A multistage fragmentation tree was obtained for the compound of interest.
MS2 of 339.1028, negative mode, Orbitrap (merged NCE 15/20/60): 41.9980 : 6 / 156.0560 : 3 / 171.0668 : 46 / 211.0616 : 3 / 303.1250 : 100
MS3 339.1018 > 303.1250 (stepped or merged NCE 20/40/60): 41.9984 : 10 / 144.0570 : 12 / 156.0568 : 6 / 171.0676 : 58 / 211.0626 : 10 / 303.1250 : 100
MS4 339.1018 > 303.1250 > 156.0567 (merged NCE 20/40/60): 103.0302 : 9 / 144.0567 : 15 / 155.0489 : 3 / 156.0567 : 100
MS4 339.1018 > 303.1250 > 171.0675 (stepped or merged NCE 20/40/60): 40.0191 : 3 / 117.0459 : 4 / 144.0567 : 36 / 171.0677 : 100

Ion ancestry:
C18H16ClN4O- -(ClH)-> C18H15N4O- -(C9H9NO)-> C9H6N3-
C18H16ClN4O- -(ClH)-> C18H15N4O- -(C9H8O)-> C9H7N4-
Q: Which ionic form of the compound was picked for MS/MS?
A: [M+Cl]-
Q: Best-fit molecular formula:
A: C18H16N4O
Q: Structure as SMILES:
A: O=C(CCc1ccccc1)Nc1cnc(-c2cccnc2)nc1
Q: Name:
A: 3-PHENYL-N-[2-(PYRIDIN-3-YL)PYRIMIDIN-5-YL]PROPANAMIDE
